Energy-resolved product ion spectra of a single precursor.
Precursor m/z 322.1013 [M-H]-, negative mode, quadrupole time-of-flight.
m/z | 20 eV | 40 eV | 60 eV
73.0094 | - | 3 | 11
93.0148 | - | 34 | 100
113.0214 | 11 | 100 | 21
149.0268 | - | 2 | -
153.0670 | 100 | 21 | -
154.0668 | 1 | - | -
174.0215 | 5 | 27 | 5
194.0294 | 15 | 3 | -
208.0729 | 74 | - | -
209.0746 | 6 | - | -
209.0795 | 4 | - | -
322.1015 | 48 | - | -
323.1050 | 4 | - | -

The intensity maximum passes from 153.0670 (C7H9N2O2-) at low energy to 93.0148 (C6H2F-) at high energy.
{"fragments": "208.0729 C9H10N3O3-, 153.0670 C7H9N2O2-, 113.0214 C6H3F2-, 93.0148 C6H2F-", "formula": "C15H15F2N3O3", "smiles": "O=C(NCc1nnc(C2CCCOC2)o1)c1cccc(F)c1F"}
